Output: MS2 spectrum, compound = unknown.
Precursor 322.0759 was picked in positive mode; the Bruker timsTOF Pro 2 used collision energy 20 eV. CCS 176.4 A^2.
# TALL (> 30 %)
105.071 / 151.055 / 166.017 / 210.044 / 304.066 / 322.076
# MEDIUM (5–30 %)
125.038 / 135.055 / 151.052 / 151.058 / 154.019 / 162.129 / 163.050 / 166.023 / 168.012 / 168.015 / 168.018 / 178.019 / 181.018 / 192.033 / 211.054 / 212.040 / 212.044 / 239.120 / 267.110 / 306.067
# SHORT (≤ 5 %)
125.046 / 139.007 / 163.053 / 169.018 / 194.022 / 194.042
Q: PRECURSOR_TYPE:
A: [M+H]+
Q: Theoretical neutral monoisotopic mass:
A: 321.0680
Q: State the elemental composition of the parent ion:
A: C15H14ClFN3O2+
Q: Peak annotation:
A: 304.066 C15H12ClFN3O+; 166.017 C7H5ClN3+; 135.055 C7H7N2O+
Q: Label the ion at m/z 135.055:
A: C7H7N2O+
Q: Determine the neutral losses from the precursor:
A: H2O (water) to 304.066
Q: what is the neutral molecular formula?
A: C15H13ClFN3O2
Q: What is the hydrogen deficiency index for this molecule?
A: 10
Q: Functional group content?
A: alcohol, aniline nitrogen, nitrile, benzene ring, pyridine, aryl fluoride, aryl chloride
Q: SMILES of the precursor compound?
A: n1cc(C#N)cc(Cl)c1NCC(O)COc1ccc(F)cc1
